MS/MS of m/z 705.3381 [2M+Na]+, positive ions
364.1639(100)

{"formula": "C19H23N3O3", "precursor_ion": "C38H46N6NaO6+", "fragments": "364.1639 C19H23N3NaO3+", "instrument": "Bruker timsTOF Pro 2", "collision_energy": "stepped 20/40/60 eV", "ccs": "277.5"}
